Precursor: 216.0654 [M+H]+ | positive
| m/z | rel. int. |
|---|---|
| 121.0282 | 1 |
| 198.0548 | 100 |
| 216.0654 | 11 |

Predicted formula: C12H9NO3. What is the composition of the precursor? C12H10NO3+. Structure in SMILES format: O=C(O)c1ccncc1Oc1ccccc1. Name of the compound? 3-phenoxypyridine-4-carboxylic acid. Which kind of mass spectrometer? Orbitrap ID-X. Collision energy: NCE 15.
